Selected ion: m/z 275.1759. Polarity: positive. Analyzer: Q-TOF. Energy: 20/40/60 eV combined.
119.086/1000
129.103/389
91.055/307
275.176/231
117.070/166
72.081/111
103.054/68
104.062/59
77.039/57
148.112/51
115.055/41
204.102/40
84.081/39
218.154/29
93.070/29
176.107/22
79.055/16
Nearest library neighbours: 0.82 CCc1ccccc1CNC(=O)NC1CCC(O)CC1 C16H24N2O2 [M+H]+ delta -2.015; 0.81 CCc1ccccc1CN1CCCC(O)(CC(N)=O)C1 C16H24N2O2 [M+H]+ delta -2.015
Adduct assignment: [M+H]+
So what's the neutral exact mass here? 274.1681
Which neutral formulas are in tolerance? C16H22N2O2 (+1.8 ppm), C13H23FN2O3 (-2.4 ppm), C11H22F4N2O (+6.6 ppm), C9H19FN8O (+7.4 ppm); 8 CHNOPSFCl formulas within 10 ppm
Elemental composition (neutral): C16H22N2O2
Do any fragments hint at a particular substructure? 91.055 = benzyl/tropylium, 77.039 = phenyl
Groups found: amide; lactam; benzene ring; piperazine
SMILES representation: Cc1ccccc1C(C)C(=O)N1CC(=O)NCC1(C)C
